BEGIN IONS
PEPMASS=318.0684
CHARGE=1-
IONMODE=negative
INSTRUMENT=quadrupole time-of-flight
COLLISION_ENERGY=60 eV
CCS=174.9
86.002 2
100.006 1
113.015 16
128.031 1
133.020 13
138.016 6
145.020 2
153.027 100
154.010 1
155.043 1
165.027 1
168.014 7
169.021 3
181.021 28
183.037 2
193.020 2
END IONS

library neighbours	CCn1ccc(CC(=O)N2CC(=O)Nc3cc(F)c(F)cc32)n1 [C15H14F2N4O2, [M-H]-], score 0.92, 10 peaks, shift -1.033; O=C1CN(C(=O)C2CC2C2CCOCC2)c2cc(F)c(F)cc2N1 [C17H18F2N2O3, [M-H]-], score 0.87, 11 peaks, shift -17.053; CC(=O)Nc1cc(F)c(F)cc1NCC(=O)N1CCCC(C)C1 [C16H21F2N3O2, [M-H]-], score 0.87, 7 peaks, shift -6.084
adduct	[M-H]-
neutral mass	319.0768
candidate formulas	C15H11F2N3O3 (-3.7 ppm), C17H15ClFNO2 (-5.8 ppm), C7H16Cl2FN7O2 (+9.5 ppm); 67 CHNOPSFCl formulas within 10 ppm
formula	C15H11F2N3O3
smiles	O=C1CN(C(=O)c2ncoc2C2CC2)c2cc(F)c(F)cc2N1
